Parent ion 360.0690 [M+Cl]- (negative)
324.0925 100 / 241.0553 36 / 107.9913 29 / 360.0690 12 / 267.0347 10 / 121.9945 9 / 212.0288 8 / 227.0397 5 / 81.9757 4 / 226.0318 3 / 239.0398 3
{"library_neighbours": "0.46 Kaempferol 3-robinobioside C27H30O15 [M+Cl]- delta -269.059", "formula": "C16H15N5OS", "neutral_losses": "ClH (hydrogen chloride) to 324.0925", "groups": "amide; pyridine; thiophene; pyrimidine", "smiles": "O=C(CNc1nc(-c2ccccn2)nc2sccc12)NC1CC1", "instrument": "Orbitrap ID-X, MSn scans merged into one pseudo-MS2", "collision_energy": "stepped or merged NCE 15/20/40/60"}
